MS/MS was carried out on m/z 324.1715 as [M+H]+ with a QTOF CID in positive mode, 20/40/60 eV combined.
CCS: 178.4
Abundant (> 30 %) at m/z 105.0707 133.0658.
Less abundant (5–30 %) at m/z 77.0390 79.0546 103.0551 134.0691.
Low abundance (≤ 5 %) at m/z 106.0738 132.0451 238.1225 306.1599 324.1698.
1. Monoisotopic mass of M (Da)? 323.1634
2. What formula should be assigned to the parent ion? C19H22N3O2+
3. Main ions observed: 133.0658 C9H9O+, 105.0707 C8H9+, 103.0551 C8H7+, 79.0546 C6H7+, 77.0390 C6H5+
4. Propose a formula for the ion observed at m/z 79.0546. C6H7+
5. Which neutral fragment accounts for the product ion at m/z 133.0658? C10H13N3O
6. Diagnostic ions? 77.0390 = phenyl
7. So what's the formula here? C19H21N3O2
8. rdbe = 11
9. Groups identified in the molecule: amide; urea; benzene ring
10. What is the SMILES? O=C(Nc1ccccc1CN1CCNC1=O)c1ccc(C)cc1C
